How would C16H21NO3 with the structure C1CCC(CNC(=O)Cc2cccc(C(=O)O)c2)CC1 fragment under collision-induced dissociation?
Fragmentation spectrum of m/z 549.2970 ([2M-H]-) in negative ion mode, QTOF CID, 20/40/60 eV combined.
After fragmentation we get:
Mass|height
91.0549|4
135.0449|4
230.1542|14
274.1449|100
